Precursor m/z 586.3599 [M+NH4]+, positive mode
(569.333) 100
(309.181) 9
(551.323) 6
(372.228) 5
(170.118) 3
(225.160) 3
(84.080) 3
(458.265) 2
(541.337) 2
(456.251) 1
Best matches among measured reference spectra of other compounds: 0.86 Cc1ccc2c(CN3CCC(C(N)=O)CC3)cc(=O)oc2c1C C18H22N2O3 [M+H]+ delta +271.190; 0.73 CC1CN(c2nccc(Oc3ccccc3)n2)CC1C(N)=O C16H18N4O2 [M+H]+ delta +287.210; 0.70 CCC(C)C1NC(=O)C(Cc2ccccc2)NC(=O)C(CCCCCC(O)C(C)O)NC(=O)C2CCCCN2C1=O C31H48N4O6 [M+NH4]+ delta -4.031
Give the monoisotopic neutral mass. 568.3261
Give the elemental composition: C31H44N4O6
Ion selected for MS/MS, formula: C31H48N5O6+
Major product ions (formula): 569.333 C31H45N4O6+; 551.323 C31H43N4O5+
Equivalents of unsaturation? 12
What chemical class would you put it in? Organic acids and derivatives > Carboxylic acids and derivatives > Amino acids, peptides, and analogues
Please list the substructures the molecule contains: lactam; ketone; benzene ring; piperidine; epoxide
Compound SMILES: CC(C)CC1NC(=O)C(Cc2ccccc2)NC(=O)C(CCCCCC(=O)C2CO2)NC(=O)C2CCCCN2C1=O
MS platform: Orbitrap ID-X
CE: NCE 15
